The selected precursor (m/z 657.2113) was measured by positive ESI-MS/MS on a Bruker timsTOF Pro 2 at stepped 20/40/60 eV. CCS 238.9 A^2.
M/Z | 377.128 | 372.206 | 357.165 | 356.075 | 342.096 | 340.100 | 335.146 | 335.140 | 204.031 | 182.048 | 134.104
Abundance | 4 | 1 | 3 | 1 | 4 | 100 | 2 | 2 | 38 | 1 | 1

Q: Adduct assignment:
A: [2M+Na]+
Q: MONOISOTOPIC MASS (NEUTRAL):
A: 317.1097
Q: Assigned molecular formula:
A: C14H20FNO4S
Q: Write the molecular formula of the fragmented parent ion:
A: C28H40F2N2NaO8S2+
Q: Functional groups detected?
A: ester; methoxy; sulfonamide; benzene ring; aryl fluoride
Q: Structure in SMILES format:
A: COC(=O)C(C)CS(=O)(=O)NC(C)(C)c1cccc(F)c1
